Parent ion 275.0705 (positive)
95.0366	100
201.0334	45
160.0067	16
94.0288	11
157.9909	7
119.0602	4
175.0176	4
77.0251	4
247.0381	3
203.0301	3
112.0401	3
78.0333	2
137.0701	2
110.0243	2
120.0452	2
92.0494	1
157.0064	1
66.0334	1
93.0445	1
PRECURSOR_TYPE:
[M+H]+
Formulas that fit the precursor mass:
C10H11F5O3 (+1.4 ppm), C13H13F3OS (-2.5 ppm), C10H14N2O5S (+3.2 ppm), C10H14F4O2S (-6.7 ppm); 46 CHNOPSFCl formulas within 10 ppm
Which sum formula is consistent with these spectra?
C10H14N2O5S
Which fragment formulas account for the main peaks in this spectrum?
201.0334 C7H9N2O3S+; 160.0067 C5H6NO3S+; 157.9909 C5H4NO3S+; 95.0366 C5H5NO+; 94.0288 C5H4NO+
In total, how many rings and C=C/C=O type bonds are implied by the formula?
5
2D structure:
CCOc1ccc(S(=O)(=O)NC(C)C(=O)O)cn1
Which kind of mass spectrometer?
Bruker timsTOF Pro 2
Collision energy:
40 eV
CCS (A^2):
158.6
